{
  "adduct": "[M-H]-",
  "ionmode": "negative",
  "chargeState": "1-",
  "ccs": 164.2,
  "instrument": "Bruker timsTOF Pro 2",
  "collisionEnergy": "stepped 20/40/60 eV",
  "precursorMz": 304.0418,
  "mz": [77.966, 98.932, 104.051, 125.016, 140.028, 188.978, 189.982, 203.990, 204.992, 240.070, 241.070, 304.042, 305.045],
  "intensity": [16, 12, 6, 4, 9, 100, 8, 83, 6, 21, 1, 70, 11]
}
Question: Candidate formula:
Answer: C12H16ClNO4S
Question: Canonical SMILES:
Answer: Cc1cccc(S(=O)(=O)NC(C(=O)O)C(C)C)c1Cl
